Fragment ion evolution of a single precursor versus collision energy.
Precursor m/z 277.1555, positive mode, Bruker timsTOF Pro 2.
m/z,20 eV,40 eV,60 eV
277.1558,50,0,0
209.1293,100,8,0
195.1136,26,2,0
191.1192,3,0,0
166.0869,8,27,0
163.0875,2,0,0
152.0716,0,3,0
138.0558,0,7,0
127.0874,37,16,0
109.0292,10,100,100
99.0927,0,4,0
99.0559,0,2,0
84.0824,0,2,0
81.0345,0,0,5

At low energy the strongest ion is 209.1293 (C11H17N2O2+), but at high energy 109.0292 (C6H5O2+) outgrows it.
{"adduct": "[M+H]+", "fragments": "209.1293 C11H17N2O2+; 195.1136 C10H15N2O2+; 166.0869 C9H12NO2+; 127.0874 C6H11N2O+; 109.0292 C6H5O2+", "formula": "C15H20N2O3", "smiles": "Cc1ccoc1C(=O)N1CCCN(C(=O)C2CC2)CC1"}
